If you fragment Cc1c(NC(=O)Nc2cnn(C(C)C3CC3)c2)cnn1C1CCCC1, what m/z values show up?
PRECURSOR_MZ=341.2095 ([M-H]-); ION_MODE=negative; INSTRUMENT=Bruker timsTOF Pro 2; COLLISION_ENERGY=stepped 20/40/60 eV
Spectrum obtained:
<pre>
  81.033, 353
  95.049, 195
  96.057, 162
  107.012, 74
  108.020, 479
  121.027, 22
  122.036, 87
  149.071, 97
  150.103, 507
  164.118, 327
  176.082, 999
  190.098, 654
  341.211, 849
</pre>
Collision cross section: 200.6
